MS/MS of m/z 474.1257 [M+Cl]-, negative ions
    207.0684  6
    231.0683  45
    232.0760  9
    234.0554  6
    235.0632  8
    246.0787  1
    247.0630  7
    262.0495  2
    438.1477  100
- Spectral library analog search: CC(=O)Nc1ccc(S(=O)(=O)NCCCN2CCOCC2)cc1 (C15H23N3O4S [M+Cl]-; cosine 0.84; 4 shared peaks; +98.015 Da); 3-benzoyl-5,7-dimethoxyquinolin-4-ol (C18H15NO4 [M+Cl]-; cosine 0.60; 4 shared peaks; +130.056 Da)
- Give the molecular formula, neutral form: C23H25N3O4S
- Annotate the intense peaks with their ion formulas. 438.1477 C23H24N3O4S-
- Assign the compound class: Isoquinolones and derivatives
- Best-matching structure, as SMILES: O=c1[nH]c2c(c3ccccc13)Cc1cc(S(=O)(=O)NCCCN3CCOCC3)ccc1-2
- Which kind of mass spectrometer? Orbitrap ID-X, MSn scans merged into one pseudo-MS2
- CE: NCE 15/20/40/60 merged
